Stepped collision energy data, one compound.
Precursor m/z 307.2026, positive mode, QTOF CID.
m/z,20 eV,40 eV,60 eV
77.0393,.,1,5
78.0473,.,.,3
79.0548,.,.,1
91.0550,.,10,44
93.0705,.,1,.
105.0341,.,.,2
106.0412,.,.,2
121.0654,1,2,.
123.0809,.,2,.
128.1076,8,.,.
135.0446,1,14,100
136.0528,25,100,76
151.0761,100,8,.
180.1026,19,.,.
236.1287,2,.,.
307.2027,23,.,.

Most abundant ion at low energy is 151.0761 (C9H11O2+); at high energy it is 135.0446 (C8H7O2+).
Q: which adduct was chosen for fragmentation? [M+H]+. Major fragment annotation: 180.1026 C10H14NO2+; 151.0761 C9H11O2+; 136.0528 C8H8O2+; 135.0446 C8H7O2+; 91.0550 C7H7+. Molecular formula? C17H26N2O3. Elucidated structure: COc1cccc(CNCC2CN(C3CC3)CCO2)c1OC.
